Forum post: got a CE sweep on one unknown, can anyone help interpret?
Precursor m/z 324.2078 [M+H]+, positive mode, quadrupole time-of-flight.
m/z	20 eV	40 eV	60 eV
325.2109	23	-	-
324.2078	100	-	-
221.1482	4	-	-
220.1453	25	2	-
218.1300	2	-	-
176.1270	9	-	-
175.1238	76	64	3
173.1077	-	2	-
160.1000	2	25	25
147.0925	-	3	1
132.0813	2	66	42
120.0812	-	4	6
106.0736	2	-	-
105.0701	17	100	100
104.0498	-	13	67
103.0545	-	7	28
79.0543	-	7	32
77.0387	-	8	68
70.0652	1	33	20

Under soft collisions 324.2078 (C20H26N3O+) leads; under hard collisions 105.0701 (C8H9+) leads.
Which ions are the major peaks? 220.1453 C12H18N3O+, 175.1238 C11H15N2+, 160.1000 C10H12N2+, 132.0813 C9H10N+, 105.0701 C8H9+, 104.0498 C7H6N+, 103.0545 C8H7+, 79.0543 C6H7+
Molecular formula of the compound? C20H25N3O
Elucidated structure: CC(NC(=O)CN1CCN(c2ccccc2)CC1)c1ccccc1
